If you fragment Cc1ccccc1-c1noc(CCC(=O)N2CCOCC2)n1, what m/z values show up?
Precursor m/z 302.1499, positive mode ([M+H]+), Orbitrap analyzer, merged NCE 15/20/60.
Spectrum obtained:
#1 [55.0176, 3%] (C3H3O+)
#2 [70.0285, 19%] (C3H4NO+)
#3 [86.0598, 2%] (C4H8NO+)
#4 [88.0754, 7%] (C4H10NO+)
#5 [114.0548, 21%] (C5H8NO2+)
#6 [114.0911, 4%] (C6H12NO+)
#7 [142.0862, 22%] (C7H12NO2+)
#8 [170.0813, 100%]
#9 [224.1267, 3%]
#10 [302.1504, 5%] (C16H20N3O3+)
